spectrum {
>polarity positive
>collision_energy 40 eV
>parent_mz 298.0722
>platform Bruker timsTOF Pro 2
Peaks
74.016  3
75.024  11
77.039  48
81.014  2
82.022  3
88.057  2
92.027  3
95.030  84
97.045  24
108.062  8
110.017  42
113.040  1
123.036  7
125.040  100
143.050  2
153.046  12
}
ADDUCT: [M+H]+
PRECURSOR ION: C11H15F3NO3S+
FORMULA: C11H14F3NO3S
SMILES: c1(S(=O)(=O)N(CC)CC(F)F)ccc(F)c(OC)c1
